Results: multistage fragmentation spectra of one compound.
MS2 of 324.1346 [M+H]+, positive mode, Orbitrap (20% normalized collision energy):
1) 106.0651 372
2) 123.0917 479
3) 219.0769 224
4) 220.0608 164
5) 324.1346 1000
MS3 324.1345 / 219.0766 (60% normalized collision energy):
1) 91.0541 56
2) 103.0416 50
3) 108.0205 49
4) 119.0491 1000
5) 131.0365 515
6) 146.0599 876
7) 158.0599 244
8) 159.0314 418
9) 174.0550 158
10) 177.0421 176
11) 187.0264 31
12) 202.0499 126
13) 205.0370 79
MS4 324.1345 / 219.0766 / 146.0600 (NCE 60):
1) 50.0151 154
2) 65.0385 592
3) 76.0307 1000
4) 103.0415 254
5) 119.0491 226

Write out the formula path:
C18H18N3O3+, minus C7H7N gives C11H11N2O3+, minus C2H3NO2 gives C9H8NO+
formula	C18H17N3O3
smiles	[nH]1cc(C(=O)NCCc2ccccn2)c(=O)c2ccc(OC)cc12
